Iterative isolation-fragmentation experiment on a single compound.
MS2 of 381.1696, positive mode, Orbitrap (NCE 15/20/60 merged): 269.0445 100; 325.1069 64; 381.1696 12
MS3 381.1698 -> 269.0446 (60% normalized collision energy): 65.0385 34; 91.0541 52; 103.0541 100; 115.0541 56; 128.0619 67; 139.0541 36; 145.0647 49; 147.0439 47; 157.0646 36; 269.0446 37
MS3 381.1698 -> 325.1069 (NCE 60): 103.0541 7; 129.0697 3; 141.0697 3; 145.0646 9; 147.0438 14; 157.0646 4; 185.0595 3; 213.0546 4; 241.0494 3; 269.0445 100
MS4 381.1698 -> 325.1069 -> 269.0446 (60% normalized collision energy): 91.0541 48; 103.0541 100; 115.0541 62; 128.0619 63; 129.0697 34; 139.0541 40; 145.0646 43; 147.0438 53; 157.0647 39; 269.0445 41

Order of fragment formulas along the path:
C23H25O5+ -(C8H16)-> C15H9O5+
C23H25O5+ -(C4H8)-> C19H17O5+ -(C4H8)-> C15H9O5+
ADDUCT: [M+H]+
FORMULA: C23H24O5
CLASS: Organoheterocyclic compounds > Benzopyrans
NP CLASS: Shikimates and Phenylpropanoids > Xanthones
SMILES: CC(C)=CCc1c(O)c(CC=C(C)C)c2oc3c(O)cccc3c(=O)c2c1O
NAME: 8-Desoxygartanin
MAIN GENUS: Garcinia
